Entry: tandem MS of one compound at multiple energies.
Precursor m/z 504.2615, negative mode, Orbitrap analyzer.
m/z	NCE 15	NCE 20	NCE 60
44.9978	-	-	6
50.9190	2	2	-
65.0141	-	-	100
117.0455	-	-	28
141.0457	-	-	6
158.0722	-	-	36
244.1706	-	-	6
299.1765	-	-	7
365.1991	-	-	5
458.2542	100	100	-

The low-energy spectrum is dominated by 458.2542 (C27H32N5O2-), the high-energy spectrum by 65.0141 (C3HN2-).
Question: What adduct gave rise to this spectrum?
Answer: [M+HCOO]-
Question: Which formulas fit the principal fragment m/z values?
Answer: 458.2542 C27H32N5O2-, 158.0722 C9H8N3-, 117.0455 C7H5N2-, 65.0141 C3HN2-
Question: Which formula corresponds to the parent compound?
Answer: C27H33N5O2
Question: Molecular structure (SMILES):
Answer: Nc1c(C(=O)NCc2ccc(C(=O)NCCCC3CCCCC3)cc2)cnn1-c1ccccc1
